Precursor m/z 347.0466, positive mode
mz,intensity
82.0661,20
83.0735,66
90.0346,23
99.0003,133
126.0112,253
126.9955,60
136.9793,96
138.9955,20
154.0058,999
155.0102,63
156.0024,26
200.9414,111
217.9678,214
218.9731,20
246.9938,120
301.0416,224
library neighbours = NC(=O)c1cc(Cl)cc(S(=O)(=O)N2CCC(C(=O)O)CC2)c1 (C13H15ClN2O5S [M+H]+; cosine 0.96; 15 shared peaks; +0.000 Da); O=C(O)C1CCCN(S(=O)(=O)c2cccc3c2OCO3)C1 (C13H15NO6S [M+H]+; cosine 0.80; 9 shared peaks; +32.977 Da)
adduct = [M+H]+
candidate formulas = C13H15ClN2O5S (+0.9 ppm), C11H6N8O6 (-4.9 ppm), C15H13ClF2O5 (-7.6 ppm), C8H13ClF2N6O3S (-9.6 ppm); 134 CHNOPSFCl formulas within 10 ppm
formula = C13H15ClN2O5S
fragments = 301.0416 C12H14ClN2O3S+, 154.0058 C7H5ClNO+, 126.0112 C6H5ClN+
rdbe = 7
smiles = NC(=O)c1cc(Cl)cc(S(=O)(=O)N2CCCC(C(=O)O)C2)c1
instrument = Bruker timsTOF Pro 2
collision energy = 40 eV
ccs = 174.2
